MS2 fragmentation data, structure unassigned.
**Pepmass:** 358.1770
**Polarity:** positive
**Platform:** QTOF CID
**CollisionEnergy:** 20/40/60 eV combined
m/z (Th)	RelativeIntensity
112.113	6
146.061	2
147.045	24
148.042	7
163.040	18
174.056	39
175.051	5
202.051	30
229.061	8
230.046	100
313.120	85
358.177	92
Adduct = [M+H]+
Neutral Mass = 357.1689
Precursor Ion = C19H24N3O4+
Fragments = 313.120 C17H17N2O4+; 230.046 C12H8NO4+; 174.056 C10H8NO2+
Neutral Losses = C2H7N (dimethylamine or ethylamine) to 313.120
Formula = C19H23N3O4
Rdbe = 10
Groups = amide; tertiary amine; benzene ring
Smiles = CN(C)C1CCCC1NC(=O)c1ncoc1-c1ccc2c(c1)OCCO2
